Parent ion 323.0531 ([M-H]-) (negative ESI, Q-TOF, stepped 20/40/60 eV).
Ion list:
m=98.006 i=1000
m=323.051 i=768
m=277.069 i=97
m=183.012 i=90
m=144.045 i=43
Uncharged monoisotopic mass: 324.0602. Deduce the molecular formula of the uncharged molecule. C14H16N2O3S2. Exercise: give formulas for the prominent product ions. 183.012 C8H7O3S-, 98.006 C4H4NS-. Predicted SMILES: Cc1cnc(C(C)NS(=O)(=O)c2ccc3c(c2)CCO3)s1.
